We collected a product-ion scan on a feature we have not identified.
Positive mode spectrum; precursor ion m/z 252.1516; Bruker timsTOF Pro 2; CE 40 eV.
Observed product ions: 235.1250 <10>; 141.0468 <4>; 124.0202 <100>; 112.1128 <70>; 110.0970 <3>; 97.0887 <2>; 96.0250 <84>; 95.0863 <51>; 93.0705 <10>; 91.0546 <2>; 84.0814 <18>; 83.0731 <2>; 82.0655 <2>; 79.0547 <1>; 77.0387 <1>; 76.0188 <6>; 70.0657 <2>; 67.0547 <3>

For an [M+H]+ ion, the uncharged species has mass 252.1516 - 1.0073 = 251.1443 Da.
Accurate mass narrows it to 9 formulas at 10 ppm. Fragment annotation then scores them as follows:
C15H22ClN +1.0 ppm, 50%
C13H18FN3O +3.7 ppm, 100%
C16H17N3 +8.3 ppm, 77%
m/z 96.0250 is explained by C13H18FN3O as C5H3FN+; no subformula of C16H17N3 matches it.
Highest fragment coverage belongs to C13H18FN3O, which deviates by +3.7 ppm and has RDBE 6.
Sub-formulas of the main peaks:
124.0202 C6H3FNO+, loss of C7H16N2
112.1128 C7H14N+, loss of C6H5FN2O
96.0250 C5H3FN+, loss of C8H16N2O
95.0863 C7H11+, loss of C6H8FN3O
84.0814 C5H10N+, loss of C8H9FN2O; tetrahydropyridinium (piperidine type)
The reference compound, CC(N)C1CCCCN1C(=O)c1cncc(F)c1, has the formula C13H18FN3O.
